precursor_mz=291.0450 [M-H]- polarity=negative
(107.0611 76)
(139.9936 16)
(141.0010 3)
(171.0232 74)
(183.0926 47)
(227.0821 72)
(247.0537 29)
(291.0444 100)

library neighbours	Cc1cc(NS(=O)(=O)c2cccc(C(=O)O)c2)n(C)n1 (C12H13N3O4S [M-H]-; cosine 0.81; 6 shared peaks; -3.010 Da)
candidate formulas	C13H12N2O4S (+1.7 ppm), C16H11F3S (-3.7 ppm), C13H12F4OS (-7.6 ppm), C10H16N2O4S2 (-9.8 ppm); 64 CHNOPSFCl formulas within 10 ppm
formula	C13H12N2O4S
precursor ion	C13H11N2O4S-
fragments	247.0537 C12H11N2O2S-; 171.0232 C6H7N2O2S-; 141.0010 C6H5O2S-; 139.9936 C6H4O2S-; 107.0611 C6H7N2-
smiles	C(=O)(O)c1cccc(S(=O)(=O)Nc2ncccc2C)c1
instrument	Bruker timsTOF Pro 2
collision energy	20 eV
